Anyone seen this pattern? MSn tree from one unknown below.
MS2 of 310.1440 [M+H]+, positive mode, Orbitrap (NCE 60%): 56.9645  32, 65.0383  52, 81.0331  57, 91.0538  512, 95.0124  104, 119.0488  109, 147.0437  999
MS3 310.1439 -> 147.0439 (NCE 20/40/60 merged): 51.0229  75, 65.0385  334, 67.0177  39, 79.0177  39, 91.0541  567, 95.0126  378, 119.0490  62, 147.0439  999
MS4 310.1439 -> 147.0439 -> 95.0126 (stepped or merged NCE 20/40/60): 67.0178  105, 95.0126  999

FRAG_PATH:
C19H20NO3+ -(C10H13NO)-> C9H7O2+ -(C4H4)-> C5H3O2+
1. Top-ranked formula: C19H19NO3
2. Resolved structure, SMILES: CCC(C(=O)NCc1ccc(-c2ccoc2)o1)c1ccccc1
